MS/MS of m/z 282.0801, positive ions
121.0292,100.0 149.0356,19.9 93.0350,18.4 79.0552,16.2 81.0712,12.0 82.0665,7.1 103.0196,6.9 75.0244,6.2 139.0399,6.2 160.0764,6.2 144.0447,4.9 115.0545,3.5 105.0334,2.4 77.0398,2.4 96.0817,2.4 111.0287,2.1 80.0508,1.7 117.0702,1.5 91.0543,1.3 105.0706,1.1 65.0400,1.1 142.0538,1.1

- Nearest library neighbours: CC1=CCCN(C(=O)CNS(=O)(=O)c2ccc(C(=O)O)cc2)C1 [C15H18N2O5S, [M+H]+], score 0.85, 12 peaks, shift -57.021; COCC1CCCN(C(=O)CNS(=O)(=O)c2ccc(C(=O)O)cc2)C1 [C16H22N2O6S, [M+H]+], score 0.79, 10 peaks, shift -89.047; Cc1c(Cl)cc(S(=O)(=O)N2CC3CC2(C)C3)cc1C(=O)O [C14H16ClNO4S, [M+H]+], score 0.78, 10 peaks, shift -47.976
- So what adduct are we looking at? [M+H]+
- Predicted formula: C13H15NO4S
- Peaks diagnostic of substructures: 105.0334 = benzoyl; 77.0398 = phenyl
- Which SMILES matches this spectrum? C=CCN(CC=C)S(=O)(=O)c1ccc(C(=O)O)cc1
- MS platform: Bruker timsTOF Pro 2
- Energy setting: 40 eV
- CCS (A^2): 158.4
